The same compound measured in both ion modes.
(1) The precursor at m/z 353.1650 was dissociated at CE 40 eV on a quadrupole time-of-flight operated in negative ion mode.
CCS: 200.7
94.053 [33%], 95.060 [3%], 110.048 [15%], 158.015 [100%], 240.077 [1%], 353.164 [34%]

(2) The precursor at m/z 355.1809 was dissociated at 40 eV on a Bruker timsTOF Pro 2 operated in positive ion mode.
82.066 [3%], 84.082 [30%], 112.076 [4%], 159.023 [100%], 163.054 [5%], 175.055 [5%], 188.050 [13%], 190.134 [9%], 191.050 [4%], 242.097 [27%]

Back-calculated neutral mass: 354.1723 from 353.1650 as [M-H]-; 354.1736 from 355.1809 as [M+H]+.
Anyone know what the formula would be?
C16H26N4O3S
Determine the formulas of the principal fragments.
from the [M-H]- precursor, 158.015 C5H6N2O2S-; 95.060 C5H7N2-
Please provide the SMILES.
CCC1CCN1C(=O)C1CCCN(S(=O)(=O)c2c(C)n[nH]c2C)C1
